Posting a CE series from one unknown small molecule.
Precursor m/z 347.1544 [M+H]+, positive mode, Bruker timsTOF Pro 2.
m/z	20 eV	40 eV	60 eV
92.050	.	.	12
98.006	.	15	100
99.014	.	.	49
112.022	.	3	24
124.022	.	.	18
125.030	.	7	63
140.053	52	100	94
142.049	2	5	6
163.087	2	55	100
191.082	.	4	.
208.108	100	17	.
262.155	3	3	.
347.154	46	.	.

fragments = 208.108 C10H14N3O2+; 163.087 C9H11N2O+; 140.053 C7H10NS+; 125.030 C6H7NS+; 124.022 C6H6NS+; 112.022 C5H6NS+
formula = C17H22N4O2S
smiles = CCC(C)(NC(=O)c1cc(N2CCOCC2)ccn1)c1nccs1
